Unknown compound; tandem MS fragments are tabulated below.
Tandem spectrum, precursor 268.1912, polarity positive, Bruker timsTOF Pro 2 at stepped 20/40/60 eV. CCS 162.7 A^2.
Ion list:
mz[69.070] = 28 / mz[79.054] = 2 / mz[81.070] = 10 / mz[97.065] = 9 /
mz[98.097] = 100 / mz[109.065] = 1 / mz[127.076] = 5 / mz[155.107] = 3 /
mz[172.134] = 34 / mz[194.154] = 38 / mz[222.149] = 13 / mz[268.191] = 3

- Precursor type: [M+H]+
- Monoisotopic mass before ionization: 267.1834
- Determine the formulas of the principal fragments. 222.149 C13H20NO2+, 194.154 C12H20NO+, 172.134 C9H18NO2+, 98.097 C6H12N+, 69.070 C5H9+
- what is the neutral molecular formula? C15H25NO3
- Moieties: ester, amide
- SMILES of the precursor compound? CCOC(=O)C1(NC(=O)C2CCCC2)CCCCC1
